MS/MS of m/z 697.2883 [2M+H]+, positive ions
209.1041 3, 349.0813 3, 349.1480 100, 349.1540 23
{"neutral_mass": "348.1398", "formula": "C17H18F2N4O2", "instrument": "Bruker timsTOF Pro 2", "collision_energy": "20 eV", "ccs": "245.3"}
